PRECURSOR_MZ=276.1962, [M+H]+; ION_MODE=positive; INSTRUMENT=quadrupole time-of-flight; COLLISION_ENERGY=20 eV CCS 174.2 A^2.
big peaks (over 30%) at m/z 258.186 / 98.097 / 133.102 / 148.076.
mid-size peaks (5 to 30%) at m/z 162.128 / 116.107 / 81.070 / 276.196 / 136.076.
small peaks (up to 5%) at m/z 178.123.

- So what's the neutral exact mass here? 275.1885
- Composition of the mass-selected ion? C17H26NO2+
- For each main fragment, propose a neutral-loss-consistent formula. 258.186 C17H24NO+; 133.102 C10H13+; 98.097 C6H12N+
- Peak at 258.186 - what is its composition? C17H24NO+
- What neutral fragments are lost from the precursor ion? H2O (water) to 258.186
- Elemental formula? C17H25NO2
- Determine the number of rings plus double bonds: 6
- List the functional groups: amide; alcohol; benzene ring
- What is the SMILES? CC(C)c1cccc(CC(=O)NCC2CCCC2O)c1
